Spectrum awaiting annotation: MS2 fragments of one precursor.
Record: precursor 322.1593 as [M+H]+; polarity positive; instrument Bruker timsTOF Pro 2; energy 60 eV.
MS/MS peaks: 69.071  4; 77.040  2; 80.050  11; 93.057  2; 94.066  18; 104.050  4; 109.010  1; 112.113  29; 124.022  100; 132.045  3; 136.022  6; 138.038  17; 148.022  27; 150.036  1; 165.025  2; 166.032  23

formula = C16H23N3O2S
smiles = CN(CC(=O)Nc1ccccc1SCC(N)=O)C1CCCC1
name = 2-[(2-{2-[cyclopentyl(methyl)amino]acetamido}phenyl)sulfanyl]acetamide
